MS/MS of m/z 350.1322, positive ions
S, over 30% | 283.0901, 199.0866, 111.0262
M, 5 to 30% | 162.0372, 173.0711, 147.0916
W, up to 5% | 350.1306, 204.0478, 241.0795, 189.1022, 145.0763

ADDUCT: [M+H]+
FORMULA: C20H19N3OS
PRECURSOR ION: C20H20N3OS+
RDBE: 13
SMILES: Cn1ccc2cc(NC(=O)CC(c3ccsc3)n3cccc3)ccc21
INSTRUMENT: Orbitrap ID-X
COLLISION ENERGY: NCE 15%
